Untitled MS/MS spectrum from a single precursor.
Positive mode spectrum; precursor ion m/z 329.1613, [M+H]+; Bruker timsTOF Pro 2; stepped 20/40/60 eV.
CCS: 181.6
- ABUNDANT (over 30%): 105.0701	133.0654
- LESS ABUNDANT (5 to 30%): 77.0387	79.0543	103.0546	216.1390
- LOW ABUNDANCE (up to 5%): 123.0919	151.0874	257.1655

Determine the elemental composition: C17H20N4O3
Which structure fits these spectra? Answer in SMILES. Cc1ccc(C(=O)N2CCCC(n3cc(C(=O)O)nn3)C2)cc1C
Molecule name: 1-[1-(3,4-dimethylbenzoyl)piperidin-3-yl]-1H-1,2,3-triazole-4-carboxylic acid
